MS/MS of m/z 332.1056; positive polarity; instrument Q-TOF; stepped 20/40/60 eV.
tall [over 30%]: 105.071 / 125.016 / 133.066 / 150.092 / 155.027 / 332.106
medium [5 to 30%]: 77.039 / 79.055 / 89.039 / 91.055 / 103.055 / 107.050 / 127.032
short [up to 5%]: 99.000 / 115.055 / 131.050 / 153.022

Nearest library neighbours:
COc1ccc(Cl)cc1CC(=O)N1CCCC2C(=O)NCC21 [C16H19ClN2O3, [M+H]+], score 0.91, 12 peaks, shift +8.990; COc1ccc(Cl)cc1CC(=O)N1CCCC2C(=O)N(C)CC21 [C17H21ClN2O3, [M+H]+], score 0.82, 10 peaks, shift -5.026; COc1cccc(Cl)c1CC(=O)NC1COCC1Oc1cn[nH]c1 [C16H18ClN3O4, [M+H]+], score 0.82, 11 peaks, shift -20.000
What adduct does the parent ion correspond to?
[M+H]+
Possible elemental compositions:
C13H15F2N3O5 (+1.0 ppm), C10H16F3N3O6 (-2.4 ppm), C18H18ClNO3 (+2.4 ppm), C9H22N3O6PS (+4.9 ppm), C15H22ClNO3S (-7.8 ppm); 70 CHNOPSFCl formulas within 10 ppm
Determine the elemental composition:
C18H18ClNO3
2D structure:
COc1ccc(Cl)cc1CC(=O)NC1COc2ccccc2C1
